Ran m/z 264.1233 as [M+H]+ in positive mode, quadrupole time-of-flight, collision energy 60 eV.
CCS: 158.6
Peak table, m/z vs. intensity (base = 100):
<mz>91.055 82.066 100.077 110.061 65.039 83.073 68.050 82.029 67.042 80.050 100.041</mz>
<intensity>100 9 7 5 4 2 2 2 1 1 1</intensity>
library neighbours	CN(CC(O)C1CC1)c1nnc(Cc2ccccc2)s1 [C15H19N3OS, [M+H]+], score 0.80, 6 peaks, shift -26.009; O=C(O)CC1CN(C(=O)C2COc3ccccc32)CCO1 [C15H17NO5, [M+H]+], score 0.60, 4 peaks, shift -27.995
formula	C14H17NO4
precursor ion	C14H18NO4+
diagnostic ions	91.055 = benzyl/tropylium
rdbe	7
smiles	O=C(Cc1ccccc1)N1CCCC(O)(C(=O)O)C1
